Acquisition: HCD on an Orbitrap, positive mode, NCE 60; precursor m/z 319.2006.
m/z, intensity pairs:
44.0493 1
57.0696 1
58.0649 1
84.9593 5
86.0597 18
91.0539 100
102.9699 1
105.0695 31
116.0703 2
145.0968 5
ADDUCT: [M+H]+
PRECURSOR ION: C18H27N2O3+
FORMULA: C18H26N2O3
SMILES: CNC(=O)C1CN(C(=O)C(Cc2ccccc2)C(C)C)CCO1
